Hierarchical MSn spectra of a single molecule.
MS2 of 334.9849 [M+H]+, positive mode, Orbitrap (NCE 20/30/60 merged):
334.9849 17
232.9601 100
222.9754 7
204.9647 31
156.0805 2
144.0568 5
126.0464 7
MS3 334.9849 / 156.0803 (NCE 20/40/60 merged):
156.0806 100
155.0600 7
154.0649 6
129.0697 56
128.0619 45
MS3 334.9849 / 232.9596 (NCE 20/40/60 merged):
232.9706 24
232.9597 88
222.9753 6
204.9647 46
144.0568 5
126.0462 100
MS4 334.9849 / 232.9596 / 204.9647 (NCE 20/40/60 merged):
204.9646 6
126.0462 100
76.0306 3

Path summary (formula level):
C14H12BrN2OS+, minus C3H6N2S gives C11H6BrO+, minus CO gives C10H6Br+
FORMULA	C14H11BrN2OS
SMILES	O=C(NC1=NCCS1)c1cccc2c(Br)cccc12
NAME	5-bromo-N-(4,5-dihydro-1,3-thiazol-2-yl)-1-naphthamide
